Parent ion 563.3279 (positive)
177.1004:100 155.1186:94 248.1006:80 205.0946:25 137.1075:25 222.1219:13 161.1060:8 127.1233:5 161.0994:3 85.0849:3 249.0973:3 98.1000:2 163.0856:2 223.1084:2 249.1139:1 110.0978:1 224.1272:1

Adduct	[2M+Na]+
Neutral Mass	270.1692
Formula	C12H22N4O3
Smiles	CCNC(=O)NC(=O)CN(C)C1CCCCNC1=O
Instrument	Bruker timsTOF Pro 2
Collision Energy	60 eV
Ccs	240.0
